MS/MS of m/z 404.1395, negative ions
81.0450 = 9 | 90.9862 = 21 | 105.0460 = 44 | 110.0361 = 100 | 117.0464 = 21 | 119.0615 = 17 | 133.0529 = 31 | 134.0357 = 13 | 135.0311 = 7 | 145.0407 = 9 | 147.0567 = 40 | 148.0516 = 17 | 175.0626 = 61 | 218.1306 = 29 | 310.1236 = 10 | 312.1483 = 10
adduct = [M-H]-
neutral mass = 405.1471
candidate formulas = C18H23N5O4S (-0.7 ppm), C23H23ClF3N (-0.8 ppm), C14H30F2N3O2PS2 (-4.3 ppm), C12H28ClN5O6S (+4.7 ppm); 135 CHNOPSFCl formulas within 10 ppm
formula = C18H23N5O4S
rdbe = 10
smiles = N1(C(=O)c2cnn(-c3ccc(=O)[nH]n3)c2C)CCS(=O)(=O)C2(CCCCC2)C1
instrument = Bruker timsTOF Pro 2
collision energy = 60 eV
ccs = 198.3
